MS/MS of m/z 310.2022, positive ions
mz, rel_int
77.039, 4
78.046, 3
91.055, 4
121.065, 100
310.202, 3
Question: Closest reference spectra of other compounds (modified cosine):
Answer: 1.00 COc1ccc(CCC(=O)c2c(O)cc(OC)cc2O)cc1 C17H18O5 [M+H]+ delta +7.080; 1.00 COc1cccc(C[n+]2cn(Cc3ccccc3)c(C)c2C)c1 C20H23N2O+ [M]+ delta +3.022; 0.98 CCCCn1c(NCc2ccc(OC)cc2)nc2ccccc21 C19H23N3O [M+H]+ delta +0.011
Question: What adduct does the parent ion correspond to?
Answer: [M+H]+
Question: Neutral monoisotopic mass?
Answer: 309.1940
Question: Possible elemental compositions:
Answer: C14H28FNO5 (-0.7 ppm), C10H27N7O2S (+0.7 ppm), C17H27NO4 (+3.0 ppm), C15H32FNS2 (-3.5 ppm), C15H29F2NOS (+3.7 ppm); 14 CHNOPSFCl formulas within 10 ppm
Question: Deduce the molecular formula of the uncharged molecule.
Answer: C17H27NO4
Question: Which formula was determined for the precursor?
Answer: C17H28NO4+
Question: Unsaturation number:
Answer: 5
Question: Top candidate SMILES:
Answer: C1C(C)OCC(C)N1CC(O)COCc1ccc(OC)cc1
Question: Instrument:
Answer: Bruker timsTOF Pro 2
Question: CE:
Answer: stepped 20/40/60 eV
Question: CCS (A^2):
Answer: 169.2
